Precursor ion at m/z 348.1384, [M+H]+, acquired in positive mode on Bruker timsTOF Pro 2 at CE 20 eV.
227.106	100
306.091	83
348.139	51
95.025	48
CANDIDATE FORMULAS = C14H22FN3O4S (-1.1 ppm), C17H21N3O3S (+2.2 ppm), C14H17N7O4 (-8.9 ppm); 72 CHNOPSFCl formulas within 10 ppm
FORMULA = C17H21N3O3S
SMILES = CC(C)n1nccc1C(=O)N1CCCc2cc(S(C)(=O)=O)ccc21
NAME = 6-methanesulfonyl-1-[1-(propan-2-yl)-1H-pyrazole-5-carbonyl]-1,2,3,4-tetrahydroquinoline
